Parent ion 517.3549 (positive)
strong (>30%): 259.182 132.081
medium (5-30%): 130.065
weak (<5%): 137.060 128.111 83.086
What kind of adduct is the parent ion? [2M+H]+. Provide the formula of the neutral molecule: C16H22N2O. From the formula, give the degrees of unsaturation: 7. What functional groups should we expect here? amide; secondary amine; benzene ring. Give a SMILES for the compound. C(C1CC1)C(C)NC(=O)C1Cc2ccccc2CN1. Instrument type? Bruker timsTOF Pro 2. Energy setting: stepped 20/40/60 eV. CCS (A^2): 230.6.
